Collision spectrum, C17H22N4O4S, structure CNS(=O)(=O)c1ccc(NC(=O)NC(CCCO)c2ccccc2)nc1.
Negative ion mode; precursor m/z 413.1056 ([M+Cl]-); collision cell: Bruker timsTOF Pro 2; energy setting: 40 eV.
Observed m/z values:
strong (>30%): 186.034 [C6H8N3O2S-]
medium (5-30%): 77.965 [NO2S-] 92.038 [C5H4N2-] 93.046 [C5H5N2-]
weak (<5%): 155.997
Ion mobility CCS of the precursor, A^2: 201.7
